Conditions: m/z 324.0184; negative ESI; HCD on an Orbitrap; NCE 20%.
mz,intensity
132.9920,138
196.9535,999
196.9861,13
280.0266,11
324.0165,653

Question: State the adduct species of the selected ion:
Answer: [M-H]-
Question: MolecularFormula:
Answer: C11H13F2NO4S2
Question: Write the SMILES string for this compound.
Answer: O=C(O)C1CCCCN1S(=O)(=O)c1cscc1C(F)F
